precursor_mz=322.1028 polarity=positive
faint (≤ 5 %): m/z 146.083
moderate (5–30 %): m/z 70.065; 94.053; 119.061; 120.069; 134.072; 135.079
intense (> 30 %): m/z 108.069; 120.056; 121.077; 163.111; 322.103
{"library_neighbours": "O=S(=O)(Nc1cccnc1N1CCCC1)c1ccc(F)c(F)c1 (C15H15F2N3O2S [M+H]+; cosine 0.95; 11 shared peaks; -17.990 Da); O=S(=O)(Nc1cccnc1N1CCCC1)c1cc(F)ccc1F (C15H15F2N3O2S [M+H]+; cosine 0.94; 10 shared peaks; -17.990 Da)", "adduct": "[M+H]+", "formula": "C15H16FN3O2S", "diagnostic_ions": "70.065 = pyrrolinium (proline/pyrrolidine immonium)", "smiles": "c1(NS(=O)(=O)c2cccc(F)c2)cccnc1N1CCCC1", "name": "3-fluoro-N-[2-(pyrrolidin-1-yl)pyridin-3-yl]benzene-1-sulfonamide", "instrument": "Bruker timsTOF Pro 2", "collision_energy": "stepped 20/40/60 eV", "ccs": "168.6"}
